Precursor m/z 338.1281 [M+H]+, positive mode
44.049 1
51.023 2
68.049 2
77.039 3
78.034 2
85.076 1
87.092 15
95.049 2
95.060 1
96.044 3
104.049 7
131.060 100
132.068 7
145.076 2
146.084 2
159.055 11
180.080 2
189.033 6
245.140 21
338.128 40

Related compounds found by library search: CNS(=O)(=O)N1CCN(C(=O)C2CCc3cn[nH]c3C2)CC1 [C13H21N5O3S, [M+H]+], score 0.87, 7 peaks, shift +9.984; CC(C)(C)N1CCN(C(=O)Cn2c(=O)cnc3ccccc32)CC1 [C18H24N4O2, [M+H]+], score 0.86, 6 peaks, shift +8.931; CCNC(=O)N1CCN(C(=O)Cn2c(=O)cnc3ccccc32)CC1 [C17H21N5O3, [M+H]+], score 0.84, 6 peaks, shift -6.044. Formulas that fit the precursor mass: C14H19N5O3S (-0.1 ppm), C9H22F2N3O6P (-1.8 ppm), C11H17F2N5O5 (+3.1 ppm), C15H20N3O4P (+5.0 ppm); 29 CHNOPSFCl formulas within 5 ppm. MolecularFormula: C14H19N5O3S. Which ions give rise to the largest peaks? 245.140 C13H17N4O+, 189.033 C6H9N2O3S+, 159.055 C9H7N2O+, 132.068 C8H8N2+, 131.060 C8H7N2+, 87.092 C4H11N2+. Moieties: amide; sulfonamide; pyridine; piperazine. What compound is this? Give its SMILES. CNS(=O)(=O)N1CCN(C(=O)Cc2c[nH]c3ncccc23)CC1. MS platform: Orbitrap ID-X, MSn scans merged into one pseudo-MS2. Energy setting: merged NCE 15/20/30/40/60.
